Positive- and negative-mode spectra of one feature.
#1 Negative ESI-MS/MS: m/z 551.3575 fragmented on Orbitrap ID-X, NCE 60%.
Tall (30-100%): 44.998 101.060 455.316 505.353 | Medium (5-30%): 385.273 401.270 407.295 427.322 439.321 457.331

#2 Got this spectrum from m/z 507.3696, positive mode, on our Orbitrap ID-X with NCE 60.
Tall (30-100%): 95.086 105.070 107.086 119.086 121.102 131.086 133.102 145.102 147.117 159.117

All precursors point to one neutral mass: 506.3593 from 551.3575 as [M+HCOO]-; 506.3623 from 507.3696 as [M+H]+.
Q: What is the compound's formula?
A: C30H50O6
Q: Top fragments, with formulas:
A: from the [M+HCOO]- precursor, 505.353 C30H49O6-; 455.316 C29H43O4-; 439.321 C29H43O3-; 401.270 C25H37O4-; 101.060 C5H9O2-
Q: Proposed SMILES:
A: CC1(C)CC2C3=CCC4C5(C)CCC(O)C(C)(CO)C5CCC4(C)C3(C)CC(O)C2(CO)C(O)C1O
